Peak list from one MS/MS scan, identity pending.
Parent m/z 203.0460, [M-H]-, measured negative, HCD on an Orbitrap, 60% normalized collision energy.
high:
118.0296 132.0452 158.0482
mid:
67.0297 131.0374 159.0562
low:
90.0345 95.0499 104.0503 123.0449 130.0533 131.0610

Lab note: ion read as [M-H]-, so M = 203.0460 + 1.0073 = 204.0533 Da.
At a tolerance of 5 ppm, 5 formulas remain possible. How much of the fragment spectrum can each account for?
C8H10F2N2S 0.0 ppm, 9%
C10H8N2O3 -1.1 ppm, 100%
C7H12ClF3O +2.0 ppm, 0%
C6H12F3O2P +2.8 ppm, 0%
C5H9ClN6O +3.1 ppm, 4%
m/z 158.0482 fits C9H6N2O- from C10H8N2O3 but has no sub-formula in C8H10F2N2S.
Given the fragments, C10H8N2O3 is the most plausible formula (-1.1 ppm; RDBE 8).
Explaining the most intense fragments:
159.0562 C9H7N2O-, loss of carbon dioxide (CO2)
158.0482 C9H6N2O-, loss of CHO2
130.0533 C8H6N2-, loss of C2HO3
95.0499 C6H7O-, loss of C4N2O2
67.0297 C3H3N2-, loss of C7H4O3
Structural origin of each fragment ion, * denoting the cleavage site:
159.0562 *c1cc(-n2ccnc2)ccc1O
158.0482 *c1cc(-n2ccnc2)ccc1O
95.0499 *c1ccc(O)c(*)c1
67.0297 *n1ccnc1
Result: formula C10H8N2O3, SMILES O=C(O)c1cc(-n2ccnc2)ccc1O
